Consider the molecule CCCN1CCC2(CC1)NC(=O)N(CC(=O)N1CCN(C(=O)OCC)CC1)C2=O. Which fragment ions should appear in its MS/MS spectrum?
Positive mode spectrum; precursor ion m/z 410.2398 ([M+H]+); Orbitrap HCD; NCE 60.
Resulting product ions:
283.0515 0.19,
224.1394 0.43,
196.1443 0.35,
167.1178 1.00,
150.0913 0.05,
125.0707 0.07,
122.0960 0.05,
113.0708 0.07,
110.0599 0.07,
98.0963 0.06,
72.0805 0.15
